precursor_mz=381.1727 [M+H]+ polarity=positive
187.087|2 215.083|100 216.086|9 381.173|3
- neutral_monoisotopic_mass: 380.1649
- What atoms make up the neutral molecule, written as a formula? C21H21FN4O2
- MS2 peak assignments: 215.083 C12H11N2O2+
- From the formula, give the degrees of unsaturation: 13
- Functional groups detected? amide, aniline nitrogen, benzene ring, aryl fluoride
- Assigned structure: CN1CCN(C(=O)CCCc2nnc(-c3ccccc3)o2)c2cc(F)ccc21
- Instrument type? Bruker timsTOF Pro 2
- Collision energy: 20 eV
- CCS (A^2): 186.1
